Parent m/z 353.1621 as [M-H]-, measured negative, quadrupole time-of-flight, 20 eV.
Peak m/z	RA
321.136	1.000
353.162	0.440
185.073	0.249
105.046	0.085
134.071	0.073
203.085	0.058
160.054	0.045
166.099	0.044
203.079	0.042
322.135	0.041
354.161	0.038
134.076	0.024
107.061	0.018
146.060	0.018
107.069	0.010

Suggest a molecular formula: C19H22N4O3. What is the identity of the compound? 1-{2-[(2S,4R)-2-(1H-imidazol-2-yl)-4-methoxypyrrolidin-1-yl]-2-oxoethyl}-1,2,3,4-tetrahydroquinolin-2-one. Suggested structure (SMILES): COC1CC(c2ncc[nH]2)N(C(=O)CN2C(=O)CCc3ccccc32)C1.
